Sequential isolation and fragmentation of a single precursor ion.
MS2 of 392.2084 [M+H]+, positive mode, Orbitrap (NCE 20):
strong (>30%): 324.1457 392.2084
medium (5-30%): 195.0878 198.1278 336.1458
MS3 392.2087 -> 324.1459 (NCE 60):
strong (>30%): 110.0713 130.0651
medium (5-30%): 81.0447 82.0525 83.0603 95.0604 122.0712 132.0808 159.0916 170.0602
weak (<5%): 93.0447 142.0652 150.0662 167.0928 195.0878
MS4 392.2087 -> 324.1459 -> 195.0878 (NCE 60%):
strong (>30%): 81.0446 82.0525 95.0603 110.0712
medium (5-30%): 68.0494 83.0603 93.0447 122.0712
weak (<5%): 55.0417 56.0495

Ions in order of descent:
C22H26N5O2+ -(C5H8)-> C17H18N5O2+ -(C9H7N)-> C8H11N4O2+
Formula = C22H25N5O2
Smiles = C=CC(C)(C)C12CC3C(=O)NC(Cc4cnc[nH]4)C(=O)N3C1Nc1ccccc12
Name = 3,12-Dihydroroquefortine
Reported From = Penicillium roqueforti, Penicillium hirsutum
